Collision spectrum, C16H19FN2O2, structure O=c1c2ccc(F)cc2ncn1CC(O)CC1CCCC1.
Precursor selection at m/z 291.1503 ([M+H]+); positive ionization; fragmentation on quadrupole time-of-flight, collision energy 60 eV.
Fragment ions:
strong (>30%): 165.047 148.022 138.035 110.041
medium (5-30%): 147.036 120.025 122.041 83.029
CCS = 170.3
